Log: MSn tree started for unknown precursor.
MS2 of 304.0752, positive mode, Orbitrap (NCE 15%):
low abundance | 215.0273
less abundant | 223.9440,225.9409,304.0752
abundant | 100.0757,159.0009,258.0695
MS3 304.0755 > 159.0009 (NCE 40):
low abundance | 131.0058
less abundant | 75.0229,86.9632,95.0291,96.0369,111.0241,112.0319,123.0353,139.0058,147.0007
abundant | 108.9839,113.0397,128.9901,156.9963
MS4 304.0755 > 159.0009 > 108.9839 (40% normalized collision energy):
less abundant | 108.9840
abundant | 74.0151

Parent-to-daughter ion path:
C13H16ClFNO4+ -(C6H11NO3)-> C7H5ClFO+ -(CH3FO)-> C6H2Cl+
{"adduct": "[M+H]+", "formula": "C13H15ClFNO4", "smiles": "c1(Cl)cc(F)ccc1OCC(=O)N(C)CCCC(=O)O"}
